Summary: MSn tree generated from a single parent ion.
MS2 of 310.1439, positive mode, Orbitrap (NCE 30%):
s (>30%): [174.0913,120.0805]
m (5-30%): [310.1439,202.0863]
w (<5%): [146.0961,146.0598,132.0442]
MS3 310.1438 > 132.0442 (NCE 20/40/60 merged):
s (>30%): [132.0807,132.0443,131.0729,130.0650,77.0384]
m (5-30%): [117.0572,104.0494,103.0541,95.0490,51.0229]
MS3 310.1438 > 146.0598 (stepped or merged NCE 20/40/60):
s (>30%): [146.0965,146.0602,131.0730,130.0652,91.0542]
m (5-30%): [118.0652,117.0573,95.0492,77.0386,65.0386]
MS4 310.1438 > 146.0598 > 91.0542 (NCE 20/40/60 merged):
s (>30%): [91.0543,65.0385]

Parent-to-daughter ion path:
C19H20NO3+ -(C11H14O2)-> C8H6NO+
C19H20NO3+ -(C10H12O2)-> C9H8NO+ -(C2HNO)-> C7H7+
1. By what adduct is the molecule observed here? [M+H]+
2. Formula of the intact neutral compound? C19H19NO3
3. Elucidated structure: Cc1ccc(OC(=O)C2CC(=O)N(c3ccc(C)cc3)C2)cc1
